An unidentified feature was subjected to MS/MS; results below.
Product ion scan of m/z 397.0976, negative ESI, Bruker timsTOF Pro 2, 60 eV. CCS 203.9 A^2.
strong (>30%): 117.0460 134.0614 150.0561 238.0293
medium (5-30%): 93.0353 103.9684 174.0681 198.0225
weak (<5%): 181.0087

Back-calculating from [M-H]-, 397.0976 + 1.0073 yields a neutral mass of 398.1049 Da.
194 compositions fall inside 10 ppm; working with C19H18N4O4S (0.0 ppm; RDBE 13).
Identify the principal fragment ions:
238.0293 C9H8N3O3S-, loss of C10H9NO
198.0225 C8H8NO3S-, loss of C11H9N3O
174.0681 C9H8N3O-, loss of C10H9NO3S
134.0614 C8H8NO-, loss of C11H9N3O3S
117.0460 C7H5N2-, loss of C12H12N2O4S
Rough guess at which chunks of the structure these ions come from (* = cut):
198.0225 *S(=O)(=O)c1ccc(C(=O)NC)cc1
134.0614 *c1ccc(C(=O)NC)cc1
The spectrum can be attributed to 4-{[5-(2,3-dihydro-1H-inden-5-yl)-1,3,4-oxadiazol-2-yl]sulfamoyl}-N-methylbenzamide, C19H18N4O4S, CNC(=O)c1ccc(S(=O)(=O)Nc2nnc(-c3ccc4c(c3)CCC4)o2)cc1.
